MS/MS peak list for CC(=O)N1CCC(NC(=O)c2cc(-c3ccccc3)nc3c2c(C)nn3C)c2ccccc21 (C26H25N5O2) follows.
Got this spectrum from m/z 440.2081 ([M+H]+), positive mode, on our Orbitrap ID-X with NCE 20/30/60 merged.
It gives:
115.0539 2
117.0569 4
130.0648 4
132.0804 78
156.0804 5
174.0913 100
198.0914 4
215.1183 2
224.1177 2
226.0978 3
267.1242 6
